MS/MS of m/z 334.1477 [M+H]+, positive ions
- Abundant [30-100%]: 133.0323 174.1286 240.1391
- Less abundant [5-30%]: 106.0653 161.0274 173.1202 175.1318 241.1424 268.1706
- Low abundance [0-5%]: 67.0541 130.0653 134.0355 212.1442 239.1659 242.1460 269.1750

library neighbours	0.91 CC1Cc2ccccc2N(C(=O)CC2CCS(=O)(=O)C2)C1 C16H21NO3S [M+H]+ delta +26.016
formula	C18H23NO3S
smiles	O=S1(=O)CCC(CC(=O)N2CC3(CCCC3)c3ccccc32)C1
name	3-(2-{1',2'-dihydrospiro[cyclopentane-1,3'-indol]-1'-yl}-2-oxoethyl)-1lambda6-thiolane-1,1-dione
instrument	Bruker timsTOF Pro 2
collision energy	40 eV
ccs	177.9
